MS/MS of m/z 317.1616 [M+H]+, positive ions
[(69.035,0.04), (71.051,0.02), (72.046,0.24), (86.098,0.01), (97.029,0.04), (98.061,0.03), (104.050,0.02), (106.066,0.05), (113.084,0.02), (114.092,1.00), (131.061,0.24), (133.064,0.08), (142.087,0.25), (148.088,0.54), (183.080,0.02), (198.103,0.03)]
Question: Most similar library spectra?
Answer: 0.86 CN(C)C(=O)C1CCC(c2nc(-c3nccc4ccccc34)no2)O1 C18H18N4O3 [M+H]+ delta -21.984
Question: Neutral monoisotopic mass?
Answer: 316.1535
Question: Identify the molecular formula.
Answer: C16H20N4O3
Question: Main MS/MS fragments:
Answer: 148.088 C8H10N3+, 142.087 C7H12NO2+, 114.092 C6H12NO+
Question: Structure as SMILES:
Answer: CCc1cccnc1-c1noc(C2CCC(C(=O)N(C)C)O2)n1
Question: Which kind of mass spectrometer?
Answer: Bruker timsTOF Pro 2
Question: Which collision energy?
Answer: 40 eV
Question: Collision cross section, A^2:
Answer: 168.7
